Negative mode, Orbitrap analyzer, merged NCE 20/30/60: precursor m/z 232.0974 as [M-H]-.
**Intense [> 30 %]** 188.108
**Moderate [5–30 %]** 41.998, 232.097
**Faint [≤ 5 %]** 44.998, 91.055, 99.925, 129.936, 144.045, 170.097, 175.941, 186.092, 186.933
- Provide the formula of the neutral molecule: C13H15NO3
- Biosynthetic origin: Alkaloids > Pseudoalkaloids > Isoindole alkaloids
- Title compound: (2R)-3-methyl-2-(1-oxo-2,3-dihydro-1H-isoindol-2-yl)butanoic acid
- Proposed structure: CC(C)C(C(=O)O)N1Cc2ccccc2C1=O
- Source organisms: Hericium erinaceus
